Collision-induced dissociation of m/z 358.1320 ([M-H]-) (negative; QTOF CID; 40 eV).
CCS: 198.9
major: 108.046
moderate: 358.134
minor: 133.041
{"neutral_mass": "359.1401", "precursor_ion": "C19H21ClN3O2-", "fragments": "108.046 C6H6NO-", "formula": "C19H22ClN3O2", "rdbe": "10", "groups": "amide, aniline nitrogen, benzene ring, pyridine, pyrrolidine, aryl chloride", "smiles": "Cc1cc(=O)[nH]cc1C(=O)NCC1CCN(c2cc(Cl)ccc2C)C1"}
